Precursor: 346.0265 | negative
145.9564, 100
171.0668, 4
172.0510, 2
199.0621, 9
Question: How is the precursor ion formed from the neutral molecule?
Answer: [M-H]-
Question: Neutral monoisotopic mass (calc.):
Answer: 347.0341
Question: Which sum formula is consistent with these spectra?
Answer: C15H11Cl2N5O
Question: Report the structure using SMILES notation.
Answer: O=C(NCc1cccc(-n2cncn2)c1)c1c(Cl)cncc1Cl
Question: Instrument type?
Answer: Bruker timsTOF Pro 2
Question: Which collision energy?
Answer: 20 eV
Question: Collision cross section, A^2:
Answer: 176.0
